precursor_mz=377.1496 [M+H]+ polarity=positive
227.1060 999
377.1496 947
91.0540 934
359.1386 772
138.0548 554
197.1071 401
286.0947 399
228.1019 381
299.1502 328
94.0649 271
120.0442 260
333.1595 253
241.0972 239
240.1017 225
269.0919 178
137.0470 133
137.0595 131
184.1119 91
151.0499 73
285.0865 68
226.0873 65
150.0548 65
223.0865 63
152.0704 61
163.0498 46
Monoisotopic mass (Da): 376.1423
Candidate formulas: C22H20N2O4 (0.0 ppm), C16H25ClF4O3 (-1.4 ppm), C16H21N6O3P (+2.8 ppm), C19H27ClF2OS (-4.2 ppm), C12H21FN8O3S (-4.8 ppm); 56 CHNOPSFCl formulas within 5 ppm
Formula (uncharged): C22H20N2O4
Formula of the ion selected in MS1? C22H21N2O4+
Exercise: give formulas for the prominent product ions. 359.1386 C22H19N2O3+; 138.0548 C7H8NO2+; 91.0540 C7H7+
Anything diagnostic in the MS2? 91.0540 = benzyl/tropylium
Report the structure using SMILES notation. COc1cccc(C=NNc2ccccc2C(=O)O)c1OCc1ccccc1
MS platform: Orbitrap ID-X
Energy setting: 15% (normalized)
